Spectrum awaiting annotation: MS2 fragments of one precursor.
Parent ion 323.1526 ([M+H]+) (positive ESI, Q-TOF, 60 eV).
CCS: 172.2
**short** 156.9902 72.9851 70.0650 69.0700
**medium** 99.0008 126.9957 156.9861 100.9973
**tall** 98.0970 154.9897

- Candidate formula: C17H23ClN2O2
- SMILES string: O=C(c1ccc(Cl)cc1O)N1CCCC(N2CCCC2)CC1
